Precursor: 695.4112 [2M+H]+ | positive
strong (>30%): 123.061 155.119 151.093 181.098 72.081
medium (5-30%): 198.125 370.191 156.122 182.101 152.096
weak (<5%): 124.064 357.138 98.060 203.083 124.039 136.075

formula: C19H26FN3O2
precursor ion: C38H53F2N6O4+
smiles: CCC(NC(=O)NCC1CC(=O)N(C2CC2)C1)c1ccc(C)c(F)c1
instrument: Bruker timsTOF Pro 2
collision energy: 60 eV
ccs: 257.3
